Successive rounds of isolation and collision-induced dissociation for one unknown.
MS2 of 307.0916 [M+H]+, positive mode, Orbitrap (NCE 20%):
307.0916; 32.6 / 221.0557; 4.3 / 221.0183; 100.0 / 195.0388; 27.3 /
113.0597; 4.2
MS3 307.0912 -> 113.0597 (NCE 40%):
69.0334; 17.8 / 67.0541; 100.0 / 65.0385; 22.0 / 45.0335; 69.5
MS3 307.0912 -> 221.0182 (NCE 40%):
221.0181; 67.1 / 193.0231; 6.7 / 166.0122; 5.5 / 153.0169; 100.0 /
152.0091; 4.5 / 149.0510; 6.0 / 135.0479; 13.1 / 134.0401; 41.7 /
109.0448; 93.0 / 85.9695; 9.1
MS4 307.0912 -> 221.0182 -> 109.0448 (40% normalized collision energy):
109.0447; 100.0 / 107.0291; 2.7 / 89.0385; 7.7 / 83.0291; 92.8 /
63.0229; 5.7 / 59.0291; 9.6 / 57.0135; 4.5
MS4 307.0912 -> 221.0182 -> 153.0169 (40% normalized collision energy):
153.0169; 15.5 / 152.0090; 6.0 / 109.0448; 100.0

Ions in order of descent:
C15H16FN2O2S+ -(C9H7FN2S)-> C6H9O2+
C15H16FN2O2S+ -(C5H10O)-> C10H6FN2OS+
1. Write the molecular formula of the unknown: C15H15FN2O2S
2. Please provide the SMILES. C1COC(C)C1C(=O)Nc1ncc(-c2ccc(F)cc2)s1
3. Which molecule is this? N-[5-(4-fluorophenyl)-1,3-thiazol-2-yl]-2-methyloxolane-3-carboxamide
